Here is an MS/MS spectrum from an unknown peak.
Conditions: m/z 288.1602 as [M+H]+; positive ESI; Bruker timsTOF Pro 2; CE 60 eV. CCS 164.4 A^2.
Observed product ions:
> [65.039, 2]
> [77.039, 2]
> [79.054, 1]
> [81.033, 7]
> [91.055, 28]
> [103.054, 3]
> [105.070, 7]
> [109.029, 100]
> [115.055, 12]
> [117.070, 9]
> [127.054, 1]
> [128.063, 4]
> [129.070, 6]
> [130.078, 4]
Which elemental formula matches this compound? C17H21NO3. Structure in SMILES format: Cc1ccoc1C(=O)NCC(C)(CO)Cc1ccccc1.
